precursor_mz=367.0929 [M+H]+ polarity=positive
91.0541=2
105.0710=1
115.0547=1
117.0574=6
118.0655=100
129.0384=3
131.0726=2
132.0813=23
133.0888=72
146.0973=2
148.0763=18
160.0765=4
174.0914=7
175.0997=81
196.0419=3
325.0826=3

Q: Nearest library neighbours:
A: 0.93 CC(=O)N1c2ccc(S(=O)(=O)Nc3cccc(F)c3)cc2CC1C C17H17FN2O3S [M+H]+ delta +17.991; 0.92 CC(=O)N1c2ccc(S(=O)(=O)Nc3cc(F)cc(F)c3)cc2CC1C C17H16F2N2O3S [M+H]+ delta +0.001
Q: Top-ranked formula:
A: C17H16F2N2O3S
Q: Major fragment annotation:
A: 175.0997 C11H13NO+; 174.0914 C11H12NO+; 133.0888 C9H11N+; 132.0813 C9H10N+; 118.0655 C8H8N+
Q: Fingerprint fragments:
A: 91.0541 = benzyl/tropylium
Q: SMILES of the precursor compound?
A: CC(=O)N1c2ccc(S(=O)(=O)Nc3ccc(F)c(F)c3)cc2CC1C
Q: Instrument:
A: Bruker timsTOF Pro 2
Q: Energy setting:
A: 40 eV
Q: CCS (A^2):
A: 186.8
